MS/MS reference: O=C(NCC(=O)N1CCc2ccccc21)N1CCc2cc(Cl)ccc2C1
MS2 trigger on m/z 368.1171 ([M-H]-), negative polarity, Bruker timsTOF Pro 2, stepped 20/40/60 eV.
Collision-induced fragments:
368.1179   0.08; 249.0442   1.00; 219.0333   0.03; 201.0669   0.13; 118.0660   0.23;
116.0503   0.20; 81.9934   0.02
